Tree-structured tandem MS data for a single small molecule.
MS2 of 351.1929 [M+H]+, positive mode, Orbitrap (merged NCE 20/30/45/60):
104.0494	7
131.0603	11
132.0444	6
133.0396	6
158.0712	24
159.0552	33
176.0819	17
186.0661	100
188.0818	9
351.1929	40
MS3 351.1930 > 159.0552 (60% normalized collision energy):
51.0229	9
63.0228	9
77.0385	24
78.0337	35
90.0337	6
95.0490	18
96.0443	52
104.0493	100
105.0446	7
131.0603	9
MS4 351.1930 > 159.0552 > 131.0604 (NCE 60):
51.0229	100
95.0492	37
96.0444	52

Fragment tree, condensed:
C19H23N6O+ -(C10H16N4)-> C9H7N2O+ -(CO)-> C8H7N2+
FORMULA: C19H22N6O
SMILES: Cn1cc(-c2ncccc2C(=O)N2CCC(c3ccnn3C)CC2)cn1
